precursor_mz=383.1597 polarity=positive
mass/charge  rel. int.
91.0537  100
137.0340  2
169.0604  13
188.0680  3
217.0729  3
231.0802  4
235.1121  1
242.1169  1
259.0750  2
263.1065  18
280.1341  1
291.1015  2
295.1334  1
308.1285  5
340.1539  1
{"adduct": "[M+H]+", "neutral_mass": "382.1529", "formula": "C21H22N2O5", "diagnostic_ions": "91.0537 = benzyl/tropylium", "rdbe": "12", "smiles": "c1(OC)cc(C2NC(=O)NC(C)=C2C(=O)OC)ccc1OCc1ccccc1", "instrument": "Orbitrap ID-X", "collision_energy": "NCE 30"}
